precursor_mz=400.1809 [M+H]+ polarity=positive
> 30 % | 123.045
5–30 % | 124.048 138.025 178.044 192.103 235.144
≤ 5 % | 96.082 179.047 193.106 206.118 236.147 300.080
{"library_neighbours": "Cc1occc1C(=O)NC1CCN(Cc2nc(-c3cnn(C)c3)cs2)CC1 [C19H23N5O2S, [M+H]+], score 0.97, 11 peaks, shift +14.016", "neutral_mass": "399.1729", "formula": "C20H25N5O2S", "smiles": "n1cc(-c2csc(CN3CCC(NC(=O)c4cc(C)oc4C)CC3)n2)cn1C", "instrument": "Bruker timsTOF Pro 2", "collision_energy": "40 eV", "ccs": "200.1"}
